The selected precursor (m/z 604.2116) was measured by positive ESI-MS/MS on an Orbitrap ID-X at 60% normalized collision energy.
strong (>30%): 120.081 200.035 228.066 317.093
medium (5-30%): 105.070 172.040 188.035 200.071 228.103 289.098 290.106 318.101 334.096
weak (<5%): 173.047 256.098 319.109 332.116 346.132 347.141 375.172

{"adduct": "[M+H]+", "formula": "C32H33N3O7S", "groups": "amide; lactam; methoxy; sulfonamide; benzene ring; pyridine", "smiles": "c1(OCC)c2c(c(OCC)c3cccnc13)C(=O)N(c1ccc(CS(=O)(=O)NC(=O)Cc3ccccc3OC)cc1C)C2"}
